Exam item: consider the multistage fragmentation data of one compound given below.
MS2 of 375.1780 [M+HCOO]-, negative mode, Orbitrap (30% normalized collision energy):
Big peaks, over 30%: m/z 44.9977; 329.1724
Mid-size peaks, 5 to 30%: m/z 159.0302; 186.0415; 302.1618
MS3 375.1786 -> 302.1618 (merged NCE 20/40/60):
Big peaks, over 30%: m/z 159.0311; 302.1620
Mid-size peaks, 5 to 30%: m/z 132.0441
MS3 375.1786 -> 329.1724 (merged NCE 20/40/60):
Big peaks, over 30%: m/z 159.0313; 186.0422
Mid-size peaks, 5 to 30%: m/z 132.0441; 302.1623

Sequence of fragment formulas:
C17H23N6O4- -(C2H3NO2)-> C15H20N5O2-
C17H23N6O4- -(CH2O2)-> C16H21N6O2-
- Identify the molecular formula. C16H22N6O2
- 2D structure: COCC1(C)CCN(C(=O)Nc2cnn(-c3ncccn3)c2)CC1
